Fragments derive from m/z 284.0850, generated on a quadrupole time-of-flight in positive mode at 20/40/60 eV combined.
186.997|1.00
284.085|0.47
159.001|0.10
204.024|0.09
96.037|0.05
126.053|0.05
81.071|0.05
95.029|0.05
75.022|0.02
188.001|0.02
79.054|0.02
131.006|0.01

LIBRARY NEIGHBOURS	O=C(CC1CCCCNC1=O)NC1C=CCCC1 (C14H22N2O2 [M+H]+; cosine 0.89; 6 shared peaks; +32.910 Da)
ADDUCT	[M+H-H2O]+
FORMULA	C14H17ClFNO3
FRAGMENTS	186.997 C8H5ClFO2+; 159.001 C7H5ClFO+; 96.037 C6H5F+; 95.029 C6H4F+; 81.071 C6H9+
GROUPS	amide; alcohol; methoxy; benzene ring; aryl fluoride; aryl chloride
SMILES	COc1cc(Cl)c(F)c(C(=O)NCC2CCCC2O)c1
